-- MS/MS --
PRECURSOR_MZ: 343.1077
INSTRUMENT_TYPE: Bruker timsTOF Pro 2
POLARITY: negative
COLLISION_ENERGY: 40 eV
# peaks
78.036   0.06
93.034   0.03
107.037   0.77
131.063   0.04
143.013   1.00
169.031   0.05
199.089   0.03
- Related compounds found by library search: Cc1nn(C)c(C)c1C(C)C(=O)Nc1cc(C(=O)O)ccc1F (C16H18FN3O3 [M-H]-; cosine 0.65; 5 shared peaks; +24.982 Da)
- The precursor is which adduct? [M-H]-
- Which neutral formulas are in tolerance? C16H17ClN6O (-0.8 ppm), C11H25N2O6PS (-6.2 ppm), C16H24O4S2 (+9.8 ppm); 79 CHNOPSFCl formulas within 10 ppm
- Assigned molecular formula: C16H17ClN6O
- Interpreted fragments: 143.013 C4H4ClN4-, 107.037 C4H3N4-, 93.034 C6H5O-, 78.036 C5H4N-
- Which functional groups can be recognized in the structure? lactam; pyridine; pyrimidine; aryl chloride
- Predicted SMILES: Nc1ncnc(NC2CC(=O)N(C3CC3)C2c2cccnc2)c1Cl
